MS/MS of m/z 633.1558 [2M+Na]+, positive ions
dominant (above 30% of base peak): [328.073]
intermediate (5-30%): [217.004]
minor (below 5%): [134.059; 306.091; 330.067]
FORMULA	C14H15N3O3S
SMILES	O=C(O)CCN(C(=O)c1cc(-c2cccs2)[nH]n1)C1CC1
INSTRUMENT	Bruker timsTOF Pro 2
COLLISION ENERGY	stepped 20/40/60 eV
CCS	236.8
